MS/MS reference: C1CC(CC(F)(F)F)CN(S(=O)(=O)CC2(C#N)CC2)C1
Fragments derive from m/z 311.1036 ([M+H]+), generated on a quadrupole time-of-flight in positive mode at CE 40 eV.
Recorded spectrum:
30-100% | 166.084 [C7H11F3N+]
5-30% | 180.100 168.100 [C7H13F3N+] 138.053 [C5H7F3N+] 80.050 [C5H6N+]
0-5% | 214.051 [C7H11F3NOS+] 137.057 [C6H8F3+] 131.066 [C7H9F2+] 123.042 [C5H6F3+] 117.051 [C6H7F2+] 111.061 [C7H8F+] 98.040 97.045 [C6H6F+] 84.081 [C5H10N+]
